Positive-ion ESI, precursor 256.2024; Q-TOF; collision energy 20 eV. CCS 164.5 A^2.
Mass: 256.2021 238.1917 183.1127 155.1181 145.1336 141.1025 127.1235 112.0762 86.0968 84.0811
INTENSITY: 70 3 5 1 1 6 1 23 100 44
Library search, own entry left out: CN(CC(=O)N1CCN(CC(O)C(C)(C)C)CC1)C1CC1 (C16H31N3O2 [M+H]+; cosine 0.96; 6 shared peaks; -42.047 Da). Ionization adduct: [M+H]+. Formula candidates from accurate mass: C13H25N3O2 (+1.7 ppm). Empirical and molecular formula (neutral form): C13H25N3O2. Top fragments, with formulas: 112.0762 C6H10NO+, 86.0968 C5H12N+, 84.0811 C5H10N+. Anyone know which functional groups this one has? amide, alcohol, tertiary amine, piperazine. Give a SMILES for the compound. CC(O)CN1CCN(C(=O)CN(C)C2CC2)CC1.
